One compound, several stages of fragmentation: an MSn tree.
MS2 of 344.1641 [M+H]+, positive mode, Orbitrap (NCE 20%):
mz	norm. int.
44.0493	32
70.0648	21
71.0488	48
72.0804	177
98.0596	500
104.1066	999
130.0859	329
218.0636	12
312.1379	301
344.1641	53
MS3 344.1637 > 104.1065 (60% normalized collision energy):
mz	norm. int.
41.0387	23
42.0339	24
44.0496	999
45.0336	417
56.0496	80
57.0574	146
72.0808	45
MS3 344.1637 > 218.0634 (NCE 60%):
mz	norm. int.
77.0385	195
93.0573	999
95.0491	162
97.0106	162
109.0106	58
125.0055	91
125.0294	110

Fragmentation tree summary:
C15H26N3O4S+ -(C10H12N2O3S)-> C5H14NO+
FORMULA: C15H25N3O4S
SMILES: COCCCN(C)C(=O)Nc1ccc(S(=O)(=O)N(C)C)c(C)c1
